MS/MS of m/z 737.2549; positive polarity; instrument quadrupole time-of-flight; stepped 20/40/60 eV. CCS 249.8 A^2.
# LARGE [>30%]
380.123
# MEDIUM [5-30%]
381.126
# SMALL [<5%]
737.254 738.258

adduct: [2M+Na]+
formula: C18H19N3O5
fragments: 380.123 C18H19N3NaO5+
